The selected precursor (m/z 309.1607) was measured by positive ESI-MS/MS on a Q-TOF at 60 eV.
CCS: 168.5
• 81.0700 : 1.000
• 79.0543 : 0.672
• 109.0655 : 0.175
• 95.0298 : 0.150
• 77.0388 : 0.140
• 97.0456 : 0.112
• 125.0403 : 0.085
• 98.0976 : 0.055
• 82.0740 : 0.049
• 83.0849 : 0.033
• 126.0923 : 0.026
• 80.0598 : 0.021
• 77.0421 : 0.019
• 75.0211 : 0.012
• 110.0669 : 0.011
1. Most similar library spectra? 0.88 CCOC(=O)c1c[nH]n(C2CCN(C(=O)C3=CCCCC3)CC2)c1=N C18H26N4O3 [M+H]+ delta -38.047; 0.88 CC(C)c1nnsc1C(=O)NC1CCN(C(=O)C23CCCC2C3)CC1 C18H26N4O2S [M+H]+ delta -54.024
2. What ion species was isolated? [M+H]+
3. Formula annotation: C16H21FN2O3
4. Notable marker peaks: 77.0388 = phenyl
5. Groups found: amide; benzene ring; aryl fluoride
6. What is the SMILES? NC(=O)C1CCCCC1NC(=O)CCOc1ccccc1F
